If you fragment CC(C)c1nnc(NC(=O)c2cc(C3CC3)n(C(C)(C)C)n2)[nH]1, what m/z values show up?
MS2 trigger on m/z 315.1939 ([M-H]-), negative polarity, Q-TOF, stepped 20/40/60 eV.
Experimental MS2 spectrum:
{151.0613, 100} C6H7N4O-
{315.1945, 78} C16H23N6O-
{259.1322, 31}
{135.0293, 25} C5H3N4O-
{149.0457, 7}
Collision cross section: 194.2
